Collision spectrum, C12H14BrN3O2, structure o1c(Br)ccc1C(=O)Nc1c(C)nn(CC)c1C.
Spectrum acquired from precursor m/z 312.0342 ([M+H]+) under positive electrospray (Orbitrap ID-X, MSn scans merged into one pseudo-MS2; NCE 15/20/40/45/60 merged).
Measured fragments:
m/z 312.034 / 100; 172.923 / 21; 138.102 / 7; 138.066 / 3; 123.091 / 9; 110.071 / 7; 95.060 / 15; 70.065 / 6; 42.034 / 6
